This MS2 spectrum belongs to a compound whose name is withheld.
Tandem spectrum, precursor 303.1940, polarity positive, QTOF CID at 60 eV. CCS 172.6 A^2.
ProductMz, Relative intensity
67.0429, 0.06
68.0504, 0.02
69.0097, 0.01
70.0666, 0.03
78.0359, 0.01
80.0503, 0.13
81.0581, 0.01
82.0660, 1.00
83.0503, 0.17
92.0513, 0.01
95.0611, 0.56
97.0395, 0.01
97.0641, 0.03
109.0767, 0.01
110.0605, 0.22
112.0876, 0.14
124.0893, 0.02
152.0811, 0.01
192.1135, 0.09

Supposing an [M+H]+ ion, M works out to 303.1940 - 1.0073 = 302.1867 Da.
Searched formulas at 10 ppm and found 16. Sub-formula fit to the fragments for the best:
C12H23FN6O2 +0.2 ppm, 96%
C13H27N4O2P -1.5 ppm, 96%
C15H22N6O +4.0 ppm, 99%
Formula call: C15H22N6O | +4.0 ppm | RDBE 8
Main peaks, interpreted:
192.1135 C10H14N3O+, loss of C5H9N3
112.0876 C5H10N3+, loss of C10H13N3O
95.0611 C5H7N2+, loss of C10H16N4O
82.0660 C5H8N+, loss of C10H15N5O
80.0503 C5H6N+, loss of C10H17N5O
67.0429 C4H5N+, loss of C11H18N5O
Bond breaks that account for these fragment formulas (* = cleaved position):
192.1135 *CN1CCC(c2nc(C3CC3)no2)C1
112.0876 *c1nnc(CC)n1C
82.0660 *CN1CCC(*)C1
80.0503 *CN1CCC(*)C1
What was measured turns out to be CCc1nnc(CN2CCC(c3nc(C4CC4)no3)C2)n1C, i.e. C15H22N6O.
